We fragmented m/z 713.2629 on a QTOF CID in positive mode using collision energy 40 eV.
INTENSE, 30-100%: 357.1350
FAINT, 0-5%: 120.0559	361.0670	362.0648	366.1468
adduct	[2M+H]+
formula	C21H16N4O2
fragments	357.1350 C21H17N4O2+
rdbe	16
smiles	c1ccc(-c2noc(C3CC(=O)N(c4cccc5ccccc45)C3)n2)cn1
